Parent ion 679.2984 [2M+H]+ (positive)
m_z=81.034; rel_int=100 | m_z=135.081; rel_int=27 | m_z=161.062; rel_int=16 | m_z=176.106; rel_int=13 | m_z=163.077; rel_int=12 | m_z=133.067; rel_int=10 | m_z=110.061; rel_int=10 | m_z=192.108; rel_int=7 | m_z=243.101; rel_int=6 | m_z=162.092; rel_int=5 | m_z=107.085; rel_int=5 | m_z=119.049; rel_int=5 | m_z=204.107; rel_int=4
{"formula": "C20H21NO4", "fragments": "161.062 C10H9O2+, 135.081 C9H11O+, 81.034 C5H5O+", "smiles": "Cc1cccc(OCC(=O)N(Cc2ccco2)Cc2ccco2)c1C", "name": "2-(2,3-dimethylphenoxy)-N,N-bis[(furan-2-yl)methyl]acetamide", "instrument": "Bruker timsTOF Pro 2", "collision_energy": "60 eV", "ccs": "253.2"}
